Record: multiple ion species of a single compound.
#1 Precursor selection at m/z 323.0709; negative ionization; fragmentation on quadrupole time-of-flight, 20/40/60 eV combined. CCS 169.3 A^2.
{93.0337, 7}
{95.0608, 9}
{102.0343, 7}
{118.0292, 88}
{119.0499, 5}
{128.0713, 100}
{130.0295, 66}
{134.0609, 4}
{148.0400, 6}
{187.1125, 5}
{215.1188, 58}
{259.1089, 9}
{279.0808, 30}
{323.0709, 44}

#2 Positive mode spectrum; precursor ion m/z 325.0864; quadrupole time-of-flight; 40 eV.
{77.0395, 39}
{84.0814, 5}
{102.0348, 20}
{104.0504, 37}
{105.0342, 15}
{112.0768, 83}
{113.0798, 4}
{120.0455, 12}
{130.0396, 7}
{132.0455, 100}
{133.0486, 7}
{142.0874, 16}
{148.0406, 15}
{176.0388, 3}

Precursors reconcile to 324.0782 from 323.0709 as [M-H]-, 324.0791 from 325.0864 as [M+H]+.
1. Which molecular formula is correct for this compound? C14H16N2O5S
2. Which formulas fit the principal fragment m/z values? from the [M+H]+ precursor, 132.0455 C8H6NO+; 112.0768 C6H10NO+; 104.0504 C7H6N+; 102.0348 C7H4N+; 77.0395 C6H5+
3. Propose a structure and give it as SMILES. CC1CN(S(=O)(=O)Cc2noc3ccccc23)CC1C(=O)O
